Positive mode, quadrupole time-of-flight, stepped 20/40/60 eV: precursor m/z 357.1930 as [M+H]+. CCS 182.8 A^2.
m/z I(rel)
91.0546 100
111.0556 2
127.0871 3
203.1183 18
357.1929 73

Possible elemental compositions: C19H24N4O3 (+2.5 ppm), C17H34Cl2O3 (-7.8 ppm), C16H25F5N2O (-8.4 ppm), C24H24N2O (-8.8 ppm), C17H23F3N4O (+9.3 ppm); 48 CHNOPSFCl formulas within 10 ppm
Deduce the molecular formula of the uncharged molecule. C19H24N4O3
Precursor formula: C19H25N4O3+
Q: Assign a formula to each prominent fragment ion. 203.1183 C12H15N2O+, 91.0546 C7H7+
Any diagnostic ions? 91.0546 = benzyl/tropylium
Tentative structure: c1cccc(CN2CCC(NC(=O)C(=O)N(C)Cc3cc(C)on3)C2)c1
